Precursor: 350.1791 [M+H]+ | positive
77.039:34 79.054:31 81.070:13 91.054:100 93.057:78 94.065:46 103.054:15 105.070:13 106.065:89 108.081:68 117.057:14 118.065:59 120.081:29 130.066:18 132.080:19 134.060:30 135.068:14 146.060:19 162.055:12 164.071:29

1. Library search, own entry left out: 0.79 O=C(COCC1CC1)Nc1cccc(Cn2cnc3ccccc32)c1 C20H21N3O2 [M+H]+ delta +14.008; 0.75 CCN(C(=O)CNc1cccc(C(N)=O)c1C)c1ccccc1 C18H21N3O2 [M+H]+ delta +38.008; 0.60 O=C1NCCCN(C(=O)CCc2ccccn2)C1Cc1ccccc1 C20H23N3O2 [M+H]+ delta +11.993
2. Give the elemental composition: C19H27NO3S
3. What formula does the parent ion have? C19H28NO3S+
4. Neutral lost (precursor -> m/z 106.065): C12H20O3S
5. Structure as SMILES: O=C(COCC1CC1)Nc1cccc(CS(=O)C2CCCCC2)c1
6. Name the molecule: N-{3-[(cyclohexanesulfinyl)methyl]phenyl}-2-(cyclopropylmethoxy)acetamide
7. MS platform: Bruker timsTOF Pro 2
8. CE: 60 eV
9. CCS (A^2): 187.7
